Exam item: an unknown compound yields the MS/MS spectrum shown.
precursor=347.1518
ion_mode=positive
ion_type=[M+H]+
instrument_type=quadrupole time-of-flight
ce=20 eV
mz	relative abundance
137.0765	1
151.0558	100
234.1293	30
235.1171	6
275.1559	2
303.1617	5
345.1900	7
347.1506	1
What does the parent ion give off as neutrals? CO2 (carbon dioxide) to 303.1617
Neutral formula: C17H19FN4O3
Elucidated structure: Cc1cc(C(=O)N2CCC(n3cc(C(=O)O)nn3)CC2)cc(C)c1F
Name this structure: 1-[1-(4-fluoro-3,5-dimethylbenzoyl)piperidin-4-yl]-1H-1,2,3-triazole-4-carboxylic acid
